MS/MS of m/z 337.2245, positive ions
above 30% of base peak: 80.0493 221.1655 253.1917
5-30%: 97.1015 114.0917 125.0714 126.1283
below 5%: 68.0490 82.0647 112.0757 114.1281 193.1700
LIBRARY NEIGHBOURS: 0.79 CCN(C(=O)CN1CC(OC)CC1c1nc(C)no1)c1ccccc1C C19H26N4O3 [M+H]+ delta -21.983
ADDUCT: [M+H]+
CANDIDATE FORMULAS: C10H28N10OS (+1.2 ppm), C17H28N4O3 (+3.2 ppm), C12H29ClN8O (+5.8 ppm), C16H32O7 (+7.2 ppm), C22H28N2O (-8.7 ppm); 18 CHNOPSFCl formulas within 10 ppm
FORMULA: C17H28N4O3
SMILES: COC1CC(c2nnc(C)o2)N(CC(=O)NCC2CCCCC2)C1
NAME: N-(cyclohexylmethyl)-2-[(2R,4S)-4-methoxy-2-(5-methyl-1,3,4-oxadiazol-2-yl)pyrrolidin-1-yl]acetamide
INSTRUMENT: Bruker timsTOF Pro 2
COLLISION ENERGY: 40 eV
CCS: 189.1
